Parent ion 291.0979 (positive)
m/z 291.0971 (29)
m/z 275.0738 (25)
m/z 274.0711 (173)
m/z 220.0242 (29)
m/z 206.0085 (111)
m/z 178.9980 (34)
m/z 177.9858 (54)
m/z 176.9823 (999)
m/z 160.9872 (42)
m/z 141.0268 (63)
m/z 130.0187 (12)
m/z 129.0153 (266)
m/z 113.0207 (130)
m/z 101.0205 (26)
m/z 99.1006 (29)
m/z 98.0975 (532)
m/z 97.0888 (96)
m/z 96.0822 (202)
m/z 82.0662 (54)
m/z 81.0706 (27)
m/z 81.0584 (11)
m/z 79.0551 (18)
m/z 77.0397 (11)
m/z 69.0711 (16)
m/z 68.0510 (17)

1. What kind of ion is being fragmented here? [M+H]+
2. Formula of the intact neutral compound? C12H16F2N2O2S
3. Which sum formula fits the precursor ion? C12H17F2N2O2S+
4. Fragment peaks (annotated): 274.0711 C12H14F2NO2S+, 206.0085 C7H6F2NO2S+, 176.9823 C6H3F2O2S+, 160.9872 C6H3F2OS+, 113.0207 C6H3F2+, 98.0975 C6H12N+, 96.0822 C6H10N+, 82.0662 C5H8N+
5. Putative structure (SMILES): C1CC(CCNS(=O)(=O)c2c(F)cccc2F)CN1
6. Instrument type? Bruker timsTOF Pro 2
7. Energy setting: 40 eV
8. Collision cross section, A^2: 160.5
